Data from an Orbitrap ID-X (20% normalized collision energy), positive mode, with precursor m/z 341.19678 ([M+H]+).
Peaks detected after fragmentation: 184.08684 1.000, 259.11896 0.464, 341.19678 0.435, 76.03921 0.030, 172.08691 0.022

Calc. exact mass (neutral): 340.1899. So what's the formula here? C19H24N4O2. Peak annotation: 259.11896 C13H15N4O2+; 184.08684 C11H10N3+. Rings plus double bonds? 10. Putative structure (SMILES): O=C(COC1CCCCC1)N1CCc2[nH]cnc2C1c1cccnc1.
